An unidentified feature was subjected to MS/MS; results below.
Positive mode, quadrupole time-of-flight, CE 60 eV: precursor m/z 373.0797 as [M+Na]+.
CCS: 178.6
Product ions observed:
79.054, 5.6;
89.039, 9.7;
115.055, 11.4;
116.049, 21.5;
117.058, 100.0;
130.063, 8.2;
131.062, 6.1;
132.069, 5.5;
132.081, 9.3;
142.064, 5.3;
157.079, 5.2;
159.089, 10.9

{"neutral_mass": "350.0901", "precursor_ion": "C17H16F2N2NaO2S+", "fragments": "117.058 C8H7N+; 116.049 C8H6N+; 89.039 C7H5+", "formula": "C17H16F2N2O2S", "rdbe": "10", "groups": "aniline nitrogen; sulfonamide; benzene ring; indole; aryl fluoride", "name": "1-(2,6-difluorophenyl)-N-ethyl-N-(1H-indol-5-yl)methanesulfonamide", "smiles": "CCN(c1ccc2[nH]ccc2c1)S(=O)(=O)Cc1c(F)cccc1F"}
